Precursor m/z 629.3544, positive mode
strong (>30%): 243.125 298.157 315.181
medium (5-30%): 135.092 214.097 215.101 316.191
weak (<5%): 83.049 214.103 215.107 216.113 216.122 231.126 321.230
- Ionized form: [2M+H]+
- Which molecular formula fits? C17H22N4O2
- Precursor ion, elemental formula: C34H45N8O4+
- Proposed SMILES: Cc1cc(C(=O)Nc2cccc(CN)c2)n(C2CCOCC2)n1
- Which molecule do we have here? N-[3-(aminomethyl)phenyl]-3-methyl-1-(oxan-4-yl)-1H-pyrazole-5-carboxamide
- Which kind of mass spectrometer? Bruker timsTOF Pro 2
- Which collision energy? 40 eV
